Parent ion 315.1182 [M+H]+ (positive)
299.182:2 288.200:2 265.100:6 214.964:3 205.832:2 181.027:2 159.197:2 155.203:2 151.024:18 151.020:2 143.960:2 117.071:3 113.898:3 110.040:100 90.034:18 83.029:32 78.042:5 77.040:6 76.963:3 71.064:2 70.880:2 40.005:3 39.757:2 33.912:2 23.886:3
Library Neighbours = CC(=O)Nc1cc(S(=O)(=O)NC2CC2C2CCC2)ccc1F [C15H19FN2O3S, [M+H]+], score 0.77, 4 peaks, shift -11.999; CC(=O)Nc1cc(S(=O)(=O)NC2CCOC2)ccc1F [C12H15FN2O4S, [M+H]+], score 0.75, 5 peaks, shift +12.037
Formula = C14H19FN2O3S
Fragments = 265.100 C13H17N2O2S+; 110.040 C6H5FN+
Smiles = c1(F)ccc(S(=O)(=O)NC2CCCC2C)cc1NC(C)=O
Name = N-{2-fluoro-5-[(2-methylcyclopentyl)sulfamoyl]phenyl}acetamide
Instrument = Bruker timsTOF Pro 2
Collision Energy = 60 eV
